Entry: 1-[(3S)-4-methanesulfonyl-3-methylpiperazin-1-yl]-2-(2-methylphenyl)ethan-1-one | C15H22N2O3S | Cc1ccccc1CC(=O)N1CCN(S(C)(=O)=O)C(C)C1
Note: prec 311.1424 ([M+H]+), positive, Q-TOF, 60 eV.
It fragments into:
> 30 % | 105.0706 [C8H9+]
5–30 % | 77.0388 [C6H5+]	85.0762	79.0545 [C6H7+]	103.0549 [C8H7+]
